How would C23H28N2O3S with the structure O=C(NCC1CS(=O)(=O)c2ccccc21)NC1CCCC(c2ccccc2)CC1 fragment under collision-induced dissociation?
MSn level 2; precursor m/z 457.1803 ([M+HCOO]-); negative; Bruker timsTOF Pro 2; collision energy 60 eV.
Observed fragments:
101.0414; 2 | 103.0549; 21 <C8H7-> | 115.0547; 12 <C9H7-> | 131.0501; 3 <C9H7O-> | 132.0819; 22 <C9H10N->
158.0563; 2 | 161.0064; 4 <C9H5OS-> | 167.0147; 3 | 179.0180; 100 <C9H7O2S->
CCS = 213.5
